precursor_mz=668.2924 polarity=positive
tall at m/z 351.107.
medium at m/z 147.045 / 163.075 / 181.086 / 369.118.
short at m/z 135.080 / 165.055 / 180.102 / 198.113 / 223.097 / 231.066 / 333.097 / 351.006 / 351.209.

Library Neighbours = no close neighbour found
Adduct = [M+NH4]+
Neutral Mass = 650.2575
Formula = C32H42O14
Fragments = 351.107 C17H19O8+, 181.086 C10H13O3+, 163.075 C10H11O2+
Diagnostic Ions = 147.045 = coumaroyl acylium
Class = Terpene glycosides
Smiles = CC(=O)OCC1(O)CCC2C(COC3OC(CO)C(O)C(O)C3OC(=O)C=Cc3ccc(O)cc3)=COC(OC(=O)CC(C)C)C21
Instrument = Orbitrap ID-X
Collision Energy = NCE 15
